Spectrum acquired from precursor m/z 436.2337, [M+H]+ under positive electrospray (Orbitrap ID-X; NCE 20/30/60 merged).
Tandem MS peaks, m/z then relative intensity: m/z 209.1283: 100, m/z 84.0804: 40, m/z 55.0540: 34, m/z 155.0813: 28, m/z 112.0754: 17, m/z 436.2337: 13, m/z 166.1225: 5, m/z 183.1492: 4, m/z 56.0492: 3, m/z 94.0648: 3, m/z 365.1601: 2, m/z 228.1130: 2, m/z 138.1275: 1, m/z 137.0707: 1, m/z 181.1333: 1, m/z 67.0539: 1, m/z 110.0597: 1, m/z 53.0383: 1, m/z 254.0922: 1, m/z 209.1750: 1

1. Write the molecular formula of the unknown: C24H29N5O3
2. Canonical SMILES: O=C(Nc1ccccc1)Nc1ccc(NC(=O)N2CCCC(C(=O)NCC3CC3)C2)cc1
3. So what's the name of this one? N3-(CYCLOPROPYLMETHYL)-N1-{4-[(PHENYLCARBAMOYL)AMINO]PHENYL}PIPERIDINE-1,3-DICARBOXAMIDE
